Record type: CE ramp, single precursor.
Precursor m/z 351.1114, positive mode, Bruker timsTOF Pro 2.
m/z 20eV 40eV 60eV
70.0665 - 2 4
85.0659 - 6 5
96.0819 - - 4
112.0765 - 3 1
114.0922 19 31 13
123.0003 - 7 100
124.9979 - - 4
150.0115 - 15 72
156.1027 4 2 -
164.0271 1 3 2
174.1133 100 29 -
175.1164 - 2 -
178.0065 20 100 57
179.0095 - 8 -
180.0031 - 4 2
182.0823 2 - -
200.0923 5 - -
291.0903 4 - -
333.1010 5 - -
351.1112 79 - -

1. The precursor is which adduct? [M+H]+
2. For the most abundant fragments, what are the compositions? 178.0065 C9H5ClNO+; 174.1133 C8H16NO3+; 150.0115 C8H5ClN+; 114.0922 C6H12NO+
3. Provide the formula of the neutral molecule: C17H19ClN2O4
4. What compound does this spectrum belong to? 3-[1-(6-chloro-1H-indol-2-yl)-N-[(oxolan-2-yl)methyl]formamido]propanoic acid
5. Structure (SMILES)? O=C(O)CCN(CC1CCCO1)C(=O)c1cc2ccc(Cl)cc2[nH]1
